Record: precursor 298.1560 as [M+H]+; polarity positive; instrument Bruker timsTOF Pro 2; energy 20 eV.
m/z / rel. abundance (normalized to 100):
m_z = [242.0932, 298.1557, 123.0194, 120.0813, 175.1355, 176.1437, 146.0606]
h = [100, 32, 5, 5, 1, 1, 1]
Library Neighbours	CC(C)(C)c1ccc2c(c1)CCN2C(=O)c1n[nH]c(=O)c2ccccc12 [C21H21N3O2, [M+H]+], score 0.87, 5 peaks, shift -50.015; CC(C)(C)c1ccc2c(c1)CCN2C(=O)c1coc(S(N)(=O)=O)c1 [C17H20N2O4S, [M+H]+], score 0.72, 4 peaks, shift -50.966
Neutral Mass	297.1477
Formula	C17H19N3O2
Rdbe	10
Smiles	CC(C)(C)c1ccc2c(c1)CCN2C(=O)c1ccc(=O)[nH]n1
Name	6-(5-tert-butyl-2,3-dihydro-1H-indole-1-carbonyl)-2,3-dihydropyridazin-3-one
